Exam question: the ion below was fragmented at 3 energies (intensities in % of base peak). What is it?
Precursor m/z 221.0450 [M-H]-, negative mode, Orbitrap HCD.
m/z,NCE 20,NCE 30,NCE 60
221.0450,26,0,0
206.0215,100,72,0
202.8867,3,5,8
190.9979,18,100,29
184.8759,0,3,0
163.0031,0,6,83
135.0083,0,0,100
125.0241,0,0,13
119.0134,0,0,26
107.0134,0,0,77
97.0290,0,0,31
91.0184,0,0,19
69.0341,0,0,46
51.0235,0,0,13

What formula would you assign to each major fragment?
206.0215 C10H6O5-; 190.9979 C9H3O5-; 163.0031 C8H3O4-
Q: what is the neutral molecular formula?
C11H10O5
Biosynthetic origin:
Shikimates and Phenylpropanoids > Coumarins
Write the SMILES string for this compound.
COc1cc2ccc(=O)oc2c(OC)c1O
Compound:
Isofraxidin
What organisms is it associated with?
Eleutherococcus senticosus, Artemisia minor, Artemisia annua, Toona ciliata and 24 more
